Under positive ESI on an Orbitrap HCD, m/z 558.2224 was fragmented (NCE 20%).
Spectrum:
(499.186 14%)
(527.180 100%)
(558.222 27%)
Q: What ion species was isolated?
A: [M+H]+
Q: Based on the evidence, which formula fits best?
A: C26H32ClN7O5
Q: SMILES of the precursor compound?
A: CNC(=O)COc1cc2cc(Nc3nc(N4CCC(C(=O)N(C)C)CC4)ncc3Cl)cc(OC)c2n(C)c1=O
